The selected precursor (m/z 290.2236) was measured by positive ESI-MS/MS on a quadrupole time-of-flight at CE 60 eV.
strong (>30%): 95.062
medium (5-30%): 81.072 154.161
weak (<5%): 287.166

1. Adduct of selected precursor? [M+H-CH3OH]+
2. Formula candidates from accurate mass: C11H31N9S (+0.7 ppm), C16H36NO3P (-2.3 ppm), C18H31N3O2 (+2.8 ppm), C17H36ClNO2 (-2.9 ppm), C13H29F2N7 (-8.4 ppm); 10 CHNOPSFCl formulas within 10 ppm
3. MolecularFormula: C18H31N3O2
4. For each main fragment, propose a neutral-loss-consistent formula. 154.161 C10H20N+; 95.062 C5H7N2+; 81.072 C6H9+
5. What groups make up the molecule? amide, methoxy, pyrazole
6. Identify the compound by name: rac-N-butyl-N-[(1R,2R)-2-methoxycyclohexyl]-3-(1-methyl-1H-pyrazol-4-yl)propanamide
7. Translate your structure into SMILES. n1(C)cc(CCC(=O)N(CCCC)C2CCCCC2OC)cn1
